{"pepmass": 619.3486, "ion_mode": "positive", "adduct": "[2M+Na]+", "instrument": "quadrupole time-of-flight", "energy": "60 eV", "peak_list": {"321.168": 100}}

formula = C17H22N4O
fragments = 321.168 C17H22N4NaO+
